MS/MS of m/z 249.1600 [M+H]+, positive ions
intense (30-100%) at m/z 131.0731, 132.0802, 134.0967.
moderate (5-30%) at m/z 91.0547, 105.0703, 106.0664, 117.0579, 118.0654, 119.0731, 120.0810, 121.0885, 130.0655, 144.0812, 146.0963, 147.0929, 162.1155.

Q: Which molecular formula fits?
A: C14H20N2O2
Q: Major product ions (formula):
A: 146.0963 C10H12N+; 134.0967 C9H12N+; 132.0802 C9H10N+; 131.0731 C9H9N+; 118.0654 C8H8N+
Q: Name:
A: 2-(1-methyl-2,3,4,5-tetrahydro-1H-1,4-benzodiazepin-4-yl)butanoic acid
Q: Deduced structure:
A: CCC(C(=O)O)N1CCN(C)c2ccccc2C1
Q: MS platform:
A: Bruker timsTOF Pro 2
Q: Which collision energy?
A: 40 eV
Q: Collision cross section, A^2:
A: 153.5
